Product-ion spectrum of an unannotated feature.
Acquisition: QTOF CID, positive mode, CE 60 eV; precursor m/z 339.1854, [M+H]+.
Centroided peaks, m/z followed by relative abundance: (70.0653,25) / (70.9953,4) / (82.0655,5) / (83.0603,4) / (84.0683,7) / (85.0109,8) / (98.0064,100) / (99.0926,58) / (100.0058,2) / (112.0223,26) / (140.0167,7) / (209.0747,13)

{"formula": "C16H26N4O2S", "smiles": "CCC(C)NC(=O)CN1CCN(C(=O)CCc2cncs2)CC1"}
